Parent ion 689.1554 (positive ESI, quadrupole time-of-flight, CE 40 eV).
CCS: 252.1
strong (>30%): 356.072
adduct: [2M+Na]+
formula: C14H14F3NO5
rdbe: 7
